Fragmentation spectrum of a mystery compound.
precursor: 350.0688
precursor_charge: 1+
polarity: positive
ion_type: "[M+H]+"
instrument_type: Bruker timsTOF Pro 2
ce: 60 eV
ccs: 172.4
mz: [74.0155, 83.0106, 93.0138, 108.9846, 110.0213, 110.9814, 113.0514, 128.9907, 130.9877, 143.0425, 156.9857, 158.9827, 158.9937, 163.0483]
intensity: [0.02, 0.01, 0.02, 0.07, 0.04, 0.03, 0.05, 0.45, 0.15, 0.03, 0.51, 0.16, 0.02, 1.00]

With [M+H]+ as the ion type, we get M = 350.0688 - 1.0073 = 349.0615.
Elemental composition C14H12ClF4N3O (+2.9 ppm, RDBE 8), picked from 100 formulas within 10 ppm.
Peak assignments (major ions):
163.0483 C6H6F3N2+, loss of C8H7ClFNO
156.9857 C7H3ClFO+, loss of C7H10F3N3
128.9907 C6H3ClF+, loss of C8H10F3N3O
113.0514 C5H6FN2+, loss of C9H7ClF3NO
Hit: 5-chloro-2-fluoro-N-methyl-N-{[1-(2,2,2-trifluoroethyl)-1H-imidazol-2-yl]methyl}benzamide, C14H12ClF4N3O, CN(Cc1nccn1CC(F)(F)F)C(=O)c1cc(Cl)ccc1F
